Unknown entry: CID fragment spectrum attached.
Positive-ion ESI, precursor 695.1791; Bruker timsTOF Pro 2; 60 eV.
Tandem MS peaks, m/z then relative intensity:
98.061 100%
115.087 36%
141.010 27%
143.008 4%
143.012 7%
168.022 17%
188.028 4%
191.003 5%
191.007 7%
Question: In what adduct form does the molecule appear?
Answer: [2M+H]+
Question: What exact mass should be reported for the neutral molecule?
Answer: 347.0848
Question: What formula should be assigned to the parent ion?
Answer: C28H33Cl2F4N6O6+
Question: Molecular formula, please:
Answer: C14H16ClF2N3O3
Question: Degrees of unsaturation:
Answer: 7
Question: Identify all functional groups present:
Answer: lactam; urea; benzene ring; aryl chloride
Question: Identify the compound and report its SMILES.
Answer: CN1CC(NC(=O)NCc2cc(Cl)ccc2OC(F)F)CC1=O
